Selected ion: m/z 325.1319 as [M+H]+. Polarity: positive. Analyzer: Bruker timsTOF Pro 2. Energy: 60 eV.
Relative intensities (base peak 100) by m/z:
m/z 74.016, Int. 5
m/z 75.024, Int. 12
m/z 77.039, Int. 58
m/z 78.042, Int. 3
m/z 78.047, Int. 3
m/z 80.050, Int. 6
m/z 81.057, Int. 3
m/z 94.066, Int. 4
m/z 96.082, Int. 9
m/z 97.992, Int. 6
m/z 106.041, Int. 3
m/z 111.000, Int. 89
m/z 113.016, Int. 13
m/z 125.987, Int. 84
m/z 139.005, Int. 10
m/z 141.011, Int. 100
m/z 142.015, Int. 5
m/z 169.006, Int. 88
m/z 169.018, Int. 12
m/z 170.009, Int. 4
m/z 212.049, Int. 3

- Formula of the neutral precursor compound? C16H21ClN2O3
- Please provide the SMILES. COc1cc(C(=O)N2CCOC3CCN(C)CC32)ccc1Cl
